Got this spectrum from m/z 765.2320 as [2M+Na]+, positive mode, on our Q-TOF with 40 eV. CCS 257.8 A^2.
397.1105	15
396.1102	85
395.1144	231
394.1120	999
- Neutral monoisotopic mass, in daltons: 371.1216
- State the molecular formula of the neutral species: C18H18FN5OS
